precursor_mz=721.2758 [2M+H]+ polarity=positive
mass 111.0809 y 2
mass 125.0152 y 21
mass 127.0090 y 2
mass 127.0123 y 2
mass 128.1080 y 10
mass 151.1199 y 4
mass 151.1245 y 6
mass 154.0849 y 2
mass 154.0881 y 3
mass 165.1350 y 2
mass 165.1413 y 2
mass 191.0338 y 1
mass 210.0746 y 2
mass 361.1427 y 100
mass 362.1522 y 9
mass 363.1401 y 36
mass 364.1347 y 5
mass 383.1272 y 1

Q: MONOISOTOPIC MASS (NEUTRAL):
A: 360.1353
Q: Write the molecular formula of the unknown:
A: C18H21ClN4O2
Q: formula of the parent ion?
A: C36H43Cl2N8O4+
Q: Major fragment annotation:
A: 361.1427 C18H22ClN4O2+, 128.1080 C7H14NO+, 125.0152 C7H6Cl+
Q: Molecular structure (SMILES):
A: O=C(Nc1cnn(Cc2ccc(Cl)cc2)c1)N1CCC2(CCOC2)C1
Q: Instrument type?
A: Bruker timsTOF Pro 2
Q: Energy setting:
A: stepped 20/40/60 eV
Q: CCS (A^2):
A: 272.4
